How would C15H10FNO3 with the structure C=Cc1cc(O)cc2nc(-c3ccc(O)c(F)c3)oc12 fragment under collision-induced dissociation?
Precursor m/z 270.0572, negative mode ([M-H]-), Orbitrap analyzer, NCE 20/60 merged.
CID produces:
dominant (over 30%): 136.0203	270.0563
intermediate (5 to 30%): 160.0404
minor (up to 5%): 116.0140	159.0326
